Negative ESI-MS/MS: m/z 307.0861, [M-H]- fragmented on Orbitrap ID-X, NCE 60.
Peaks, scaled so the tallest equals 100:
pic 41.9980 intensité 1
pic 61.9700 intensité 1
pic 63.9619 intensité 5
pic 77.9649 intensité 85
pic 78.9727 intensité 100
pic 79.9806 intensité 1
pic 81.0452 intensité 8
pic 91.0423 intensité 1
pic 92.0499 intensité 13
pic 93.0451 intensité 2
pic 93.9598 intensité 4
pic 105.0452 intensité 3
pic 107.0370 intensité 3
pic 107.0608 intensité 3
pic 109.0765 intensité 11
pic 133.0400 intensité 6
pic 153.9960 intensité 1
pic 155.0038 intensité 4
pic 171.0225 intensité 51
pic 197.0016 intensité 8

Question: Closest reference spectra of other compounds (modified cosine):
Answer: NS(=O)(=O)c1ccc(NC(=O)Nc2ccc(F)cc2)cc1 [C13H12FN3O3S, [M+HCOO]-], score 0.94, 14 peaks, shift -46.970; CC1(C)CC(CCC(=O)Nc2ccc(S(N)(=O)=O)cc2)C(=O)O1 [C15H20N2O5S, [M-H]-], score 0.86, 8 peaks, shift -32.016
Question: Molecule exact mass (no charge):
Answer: 308.0943
Question: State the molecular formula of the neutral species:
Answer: C13H16N4O3S
Question: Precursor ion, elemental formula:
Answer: C13H15N4O3S-
Question: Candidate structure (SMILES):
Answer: CCn1ncc(C(=O)Nc2ccc(S(N)(=O)=O)cc2)c1C
